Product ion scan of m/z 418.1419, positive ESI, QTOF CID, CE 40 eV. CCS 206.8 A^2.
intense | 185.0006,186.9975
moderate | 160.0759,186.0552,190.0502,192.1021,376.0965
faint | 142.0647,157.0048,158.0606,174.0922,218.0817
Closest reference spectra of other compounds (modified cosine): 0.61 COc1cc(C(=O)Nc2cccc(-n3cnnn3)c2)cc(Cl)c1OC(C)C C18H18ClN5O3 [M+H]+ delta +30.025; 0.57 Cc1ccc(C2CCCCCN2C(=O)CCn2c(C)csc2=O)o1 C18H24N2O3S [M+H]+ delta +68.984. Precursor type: [M+H]+. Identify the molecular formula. C22H24ClNO5. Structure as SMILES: COC(=O)c1cccc2c1CCCN2C(=O)c1cc(Cl)c(OC(C)C)c(OC)c1.
